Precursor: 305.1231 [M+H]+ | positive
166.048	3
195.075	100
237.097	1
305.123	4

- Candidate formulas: C12H15F3N4O2 (+3.7 ppm), C13H24Cl2F2O (-4.6 ppm), C7H13F5N8 (-8.3 ppm); 44 CHNOPSFCl formulas within 10 ppm
- What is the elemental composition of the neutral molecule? C12H15F3N4O2
- Exercise: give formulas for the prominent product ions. 195.075 C7H10F3N2O+
- Proposed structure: NC(=O)C1CN(Cc2noc(C3CC3)n2)CC1C(F)(F)F
- MS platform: Bruker timsTOF Pro 2
- Which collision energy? 20 eV
